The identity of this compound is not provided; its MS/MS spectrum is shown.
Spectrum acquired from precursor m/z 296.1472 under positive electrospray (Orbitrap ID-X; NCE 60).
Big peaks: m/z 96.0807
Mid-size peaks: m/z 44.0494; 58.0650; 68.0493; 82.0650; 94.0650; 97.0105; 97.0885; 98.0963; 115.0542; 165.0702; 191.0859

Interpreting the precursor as [M+H]+ gives M = 296.1472 - 1.0073, i.e. 295.1399 Da.
Formula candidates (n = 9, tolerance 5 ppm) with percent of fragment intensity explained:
C19H21NS +1.5 ppm, 100%
C8H18FN7O4 -1.7 ppm, 86%
C11H17N7O3 +2.2 ppm, 86%
C16H22FNOS -2.3 ppm, 93%
C9H19F2N7S +2.9 ppm, 96%
C19H21NS (+1.5 ppm, RDBE 10) gives the best fit to the product ions.
Annotated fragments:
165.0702 C13H9+, loss of C6H13NS
115.0542 C9H7+, loss of C10H15NS
97.0885 C6H11N+, loss of C13H11S
97.0105 C5H5S+, loss of C14H17N
96.0807 C6H10N+, loss of C13H12S
94.0650 C6H8N+, loss of C13H14S
82.0650 C5H8N+, loss of C14H14S
58.0650 C3H8N+, loss of C16H14S
44.0494 C2H6N+, loss of C17H16S
Fragment-to-structure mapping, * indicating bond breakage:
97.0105 *Cc1sccc1*
82.0650 *CCN(C)CC*
Record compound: Pizotifen [C19H21NS] CN1CCC(=C2c3ccccc3CCc3sccc32)CC1
Chemical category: Organoheterocyclic compounds > Cycloheptathiophenes
